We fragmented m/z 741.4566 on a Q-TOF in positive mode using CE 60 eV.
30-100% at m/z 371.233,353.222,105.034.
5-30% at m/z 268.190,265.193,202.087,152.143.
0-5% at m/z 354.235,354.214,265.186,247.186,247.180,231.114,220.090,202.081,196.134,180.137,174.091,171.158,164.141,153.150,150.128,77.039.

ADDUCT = [2M+H]+
FORMULA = C22H30N2O3
SMILES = O=C(c1ccccc1)N1CCC(C(=O)N2CCC(O)C(C3CCCC3)C2)C1
